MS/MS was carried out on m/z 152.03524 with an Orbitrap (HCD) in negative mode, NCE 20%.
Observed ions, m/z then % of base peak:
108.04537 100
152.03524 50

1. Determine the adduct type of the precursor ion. [M-H]-
2. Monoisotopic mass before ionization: 153.0426
3. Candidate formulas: C7H7NO3 (-0.5 ppm), C5H9F2NS (+0.9 ppm)
4. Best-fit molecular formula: C7H7NO3
5. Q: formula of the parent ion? C7H6NO3-
6. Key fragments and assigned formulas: 108.04537 C6H6NO-
7. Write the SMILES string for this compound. Cc1c[nH]cc(C(=O)O)c1=O
8. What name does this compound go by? 4-hydroxy-5-methylpyridine-3-carboxylic acid
